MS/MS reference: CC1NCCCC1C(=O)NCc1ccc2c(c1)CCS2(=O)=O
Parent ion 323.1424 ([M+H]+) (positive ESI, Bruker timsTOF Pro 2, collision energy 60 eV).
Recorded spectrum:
70.0662 <2.1> [C4H8N+]  82.0663 <2.6> [C5H8N+]  91.0550 <100.0> [C7H7+]  97.0110 <2.5> [C5H5S+]  98.0974 <17.4> [C6H12N+]  109.0114 <3.6> [C6H5S+]  119.0504 <3.5>  132.0575 <2.3> [C9H8O+]  133.0656 <3.1>  134.0194 <39.7> [C8H6S+]  135.0273 <59.2> [C8H7S+]  163.0221 <44.8> [C9H7OS+]  181.0327 <4.4> [C9H9O2S+]
